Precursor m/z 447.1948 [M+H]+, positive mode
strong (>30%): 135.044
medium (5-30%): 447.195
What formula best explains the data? C23H30N2O5S. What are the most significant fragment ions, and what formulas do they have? 135.044 C8H7O2+. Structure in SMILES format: c1cc(CN2CCN(S(=O)(=O)c3ccc(OCCCC)c(C)c3)CC2)cc2c1OCO2. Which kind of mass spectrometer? Orbitrap ID-X. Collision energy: NCE 20%.
